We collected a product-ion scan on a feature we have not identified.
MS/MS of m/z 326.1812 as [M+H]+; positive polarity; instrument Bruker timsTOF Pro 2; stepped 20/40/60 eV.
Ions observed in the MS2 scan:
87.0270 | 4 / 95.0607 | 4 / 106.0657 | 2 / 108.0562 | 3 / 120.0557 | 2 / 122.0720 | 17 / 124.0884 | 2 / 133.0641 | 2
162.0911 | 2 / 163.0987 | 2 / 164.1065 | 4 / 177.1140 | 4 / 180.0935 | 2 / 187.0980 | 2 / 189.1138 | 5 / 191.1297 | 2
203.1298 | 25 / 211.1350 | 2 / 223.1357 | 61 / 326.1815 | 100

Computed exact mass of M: 325.1736. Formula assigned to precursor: C15H25FN5S+. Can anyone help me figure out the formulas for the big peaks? 223.1357 C11H16FN4+, 203.1298 C11H15N4+, 122.0720 C6H8N3+. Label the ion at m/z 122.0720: C6H8N3+. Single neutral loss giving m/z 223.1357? C4H9NS. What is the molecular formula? C15H24FN5S. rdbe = 6. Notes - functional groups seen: secondary amine; thioether; pyrrolidine; pyrimidine. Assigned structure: C1(CNC2CCSC2)CC(F)CN1c1ccnc(N(C)C)n1. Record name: 4-[(2S,4S)-4-fluoro-2-{[(thiolan-3-yl)amino]methyl}pyrrolidin-1-yl]-N,N-dimethylpyrimidin-2-amine.
